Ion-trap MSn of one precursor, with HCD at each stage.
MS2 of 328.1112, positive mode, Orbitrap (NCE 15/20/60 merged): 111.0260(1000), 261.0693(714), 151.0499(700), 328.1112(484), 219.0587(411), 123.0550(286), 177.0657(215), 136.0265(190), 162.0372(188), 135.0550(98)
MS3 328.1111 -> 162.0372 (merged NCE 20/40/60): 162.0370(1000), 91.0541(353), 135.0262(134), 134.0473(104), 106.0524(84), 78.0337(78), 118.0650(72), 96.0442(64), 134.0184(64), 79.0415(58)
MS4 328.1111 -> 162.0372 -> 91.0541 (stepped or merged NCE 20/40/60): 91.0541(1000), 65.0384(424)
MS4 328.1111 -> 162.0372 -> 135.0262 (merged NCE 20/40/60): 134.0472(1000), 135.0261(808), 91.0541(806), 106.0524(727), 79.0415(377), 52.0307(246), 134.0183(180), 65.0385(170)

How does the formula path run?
C17H18N3O2S+ -(C8H10N2O2)-> C9H8NS+ -(CHN)-> C8H7S+
Precursor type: [M+H]+. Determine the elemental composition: C17H17N3O2S. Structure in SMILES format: COc1ccc(NC(=O)CC(c2ccsc2)n2cccc2)cn1.
